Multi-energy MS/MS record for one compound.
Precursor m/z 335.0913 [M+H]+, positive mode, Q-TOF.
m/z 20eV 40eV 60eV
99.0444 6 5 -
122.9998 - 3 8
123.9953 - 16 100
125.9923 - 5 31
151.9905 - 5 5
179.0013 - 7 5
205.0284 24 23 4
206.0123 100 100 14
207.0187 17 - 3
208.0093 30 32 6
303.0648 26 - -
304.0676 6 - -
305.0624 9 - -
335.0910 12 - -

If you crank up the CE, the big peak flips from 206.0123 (C9H5ClN3O+) to 123.9953 (C6H3ClN+).
1. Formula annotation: C15H15ClN4O3
2. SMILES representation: COC(=O)C1(CNC(=O)c2cc(Cl)ccc2-n2cncn2)CC1
3. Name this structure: methyl 1-({[5-chloro-2-(1H-1,2,4-triazol-1-yl)phenyl]formamido}methyl)cyclopropane-1-carboxylate
